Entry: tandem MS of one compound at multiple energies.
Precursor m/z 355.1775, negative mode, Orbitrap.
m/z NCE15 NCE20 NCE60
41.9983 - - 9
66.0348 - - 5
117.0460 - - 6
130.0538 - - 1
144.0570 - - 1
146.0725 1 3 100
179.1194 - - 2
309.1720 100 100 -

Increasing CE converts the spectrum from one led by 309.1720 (C18H21N4O-) to one led by 146.0725 (C8H8N3-).
Adduct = [M+HCOO]-
Fragments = 309.1720 C18H21N4O-, 146.0725 C8H8N3-
Formula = C18H22N4O
Name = N-(1H-benzimidazol-2-ylmethyl)-4-methyl-2-(1H-pyrrol-1-yl)pentanamide
Smiles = c12ccccc1nc(CNC(=O)C(CC(C)C)n1cccc1)[nH]2
